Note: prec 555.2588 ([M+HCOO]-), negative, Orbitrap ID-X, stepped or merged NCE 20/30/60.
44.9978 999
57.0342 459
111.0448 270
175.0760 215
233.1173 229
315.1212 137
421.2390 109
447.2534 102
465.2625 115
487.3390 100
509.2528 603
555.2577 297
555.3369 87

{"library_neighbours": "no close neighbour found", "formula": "C30H38O7", "fragments": "509.2528 C30H37O7-; 57.0342 C3H5O-; 44.9978 CHO2-", "neutral_losses": "CH2O2 (formic acid from the adduct) to 509.2528", "class": "Prenol lipids", "np_class": "Terpenoids; Sesquiterpenoids; Pseudoguaiane sesquiterpenoids", "smiles": "C(C)(=O)CCC1=CCC2C(CC1C)OC(=O)C21CC2CC3C(=C)C(=O)OC3CC(C)C2(O)C=C1C(C)=O"}
